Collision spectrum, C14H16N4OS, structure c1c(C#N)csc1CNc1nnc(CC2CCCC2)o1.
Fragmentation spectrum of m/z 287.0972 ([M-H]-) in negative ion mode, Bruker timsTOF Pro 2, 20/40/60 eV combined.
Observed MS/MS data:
strong (> 30 %): 107.992. medium (5–30 %): 162.013; 165.091; 287.097.
